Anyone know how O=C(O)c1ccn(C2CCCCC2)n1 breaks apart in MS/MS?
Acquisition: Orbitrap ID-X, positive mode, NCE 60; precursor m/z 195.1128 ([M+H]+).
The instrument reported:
ABUNDANT [> 30 %]: 55.0544 [C4H7+], 95.0243 [C4H3N2O+], 113.0350 [C4H5N2O2+]. LESS ABUNDANT [5–30 %]: 83.0858 [C6H11+]. LOW ABUNDANCE [≤ 5 %]: 41.0387 [C3H5+], 53.0387 [C4H5+], 67.0180.
